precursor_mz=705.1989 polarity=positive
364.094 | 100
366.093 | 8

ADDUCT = [2M+Na]+
FORMULA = C14H19N3O5S
PRECURSOR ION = C28H38N6NaO10S2+
FRAGMENTS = 364.094 C14H19N3NaO5S+
INSTRUMENT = Bruker timsTOF Pro 2
COLLISION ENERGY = 20/40/60 eV combined
CCS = 253.6
